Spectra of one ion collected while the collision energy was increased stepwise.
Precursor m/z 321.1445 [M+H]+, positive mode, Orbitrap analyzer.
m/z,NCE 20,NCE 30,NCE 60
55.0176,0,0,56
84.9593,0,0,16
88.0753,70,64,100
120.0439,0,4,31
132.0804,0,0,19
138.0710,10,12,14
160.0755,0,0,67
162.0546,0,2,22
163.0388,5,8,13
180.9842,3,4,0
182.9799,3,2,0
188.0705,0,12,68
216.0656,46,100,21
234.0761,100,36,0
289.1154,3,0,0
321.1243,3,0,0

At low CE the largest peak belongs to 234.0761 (C12H12NO4+); by high CE, 88.0753 (C4H10NO+) is largest.
{"fragments": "234.0761 C12H12NO4+, 216.0656 C12H10NO3+, 188.0705 C11H10NO2+, 162.0546 C9H8NO2+, 160.0755 C10H10NO+, 132.0804 C9H10N+, 120.0439 C7H6NO+, 88.0753 C4H10NO+", "formula": "C16H20N2O5", "name": "5-[2-(4-morpholinylcarbonyl)anilino]-5-oxopentanoic acid", "smiles": "c1ccc(NC(=O)CCCC(=O)O)c(C(=O)N2CCOCC2)c1"}
